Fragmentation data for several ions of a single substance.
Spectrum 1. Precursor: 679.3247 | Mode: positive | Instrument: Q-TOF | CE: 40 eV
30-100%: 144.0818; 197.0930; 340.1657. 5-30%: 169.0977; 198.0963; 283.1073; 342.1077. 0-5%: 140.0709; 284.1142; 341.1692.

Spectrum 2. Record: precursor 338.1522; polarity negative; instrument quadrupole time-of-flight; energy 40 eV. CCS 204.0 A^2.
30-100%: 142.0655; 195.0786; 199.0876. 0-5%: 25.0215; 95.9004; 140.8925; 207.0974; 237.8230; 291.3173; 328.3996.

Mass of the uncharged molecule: 339.1587 from 679.3247 as [2M+H]+; 339.1595 from 338.1522 as [M-H]-.
1. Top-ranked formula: C19H21N3O3
2. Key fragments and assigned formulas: from the [2M+H]+ precursor, 340.1657 C19H22N3O3+; 283.1073 C16H15N2O3+; 197.0930 C9H13N2O3+; 169.0977 C8H13N2O2+; 144.0818 C10H10N+
3. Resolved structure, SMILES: C(NC(=O)C1CC(=O)N(CC)C1)C(=O)Nc1cccc2ccccc12
4. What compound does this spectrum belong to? 2-[(1-ethyl-5-oxopyrrolidin-3-yl)formamido]-N-(naphthalen-1-yl)acetamide
